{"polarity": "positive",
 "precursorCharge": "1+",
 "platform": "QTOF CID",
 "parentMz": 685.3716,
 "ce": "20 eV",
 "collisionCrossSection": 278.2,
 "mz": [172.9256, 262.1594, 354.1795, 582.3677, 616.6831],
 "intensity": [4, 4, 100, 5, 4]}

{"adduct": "[2M+Na]+", "formula": "C18H25N3O3", "fragments": "354.1795 C18H25N3NaO3+", "rdbe": "8"}
